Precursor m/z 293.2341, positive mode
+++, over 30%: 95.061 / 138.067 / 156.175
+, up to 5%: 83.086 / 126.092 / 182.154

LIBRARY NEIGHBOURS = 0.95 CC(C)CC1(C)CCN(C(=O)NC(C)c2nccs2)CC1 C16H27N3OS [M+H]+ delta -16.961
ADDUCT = [M+H]+
FORMULA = C16H28N4O
FRAGMENTS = 156.175 C10H22N+; 138.067 C6H8N3O+; 95.061 C5H7N2+
SMILES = C1CCC(CCC(C)C)N(C(=O)NCc2nccn2C)C1
INSTRUMENT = Bruker timsTOF Pro 2
COLLISION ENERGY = 20/40/60 eV combined
CCS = 177.9
